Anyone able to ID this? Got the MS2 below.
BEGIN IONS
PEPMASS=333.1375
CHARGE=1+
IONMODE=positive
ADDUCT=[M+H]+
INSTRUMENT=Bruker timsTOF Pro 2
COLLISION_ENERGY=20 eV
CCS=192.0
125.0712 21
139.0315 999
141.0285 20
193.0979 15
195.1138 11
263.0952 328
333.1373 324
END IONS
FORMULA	C18H21ClN2O2
RDBE	9
SMILES	Cc1ccc(CNCc2ccnc(OC3CCOC3)c2)cc1Cl
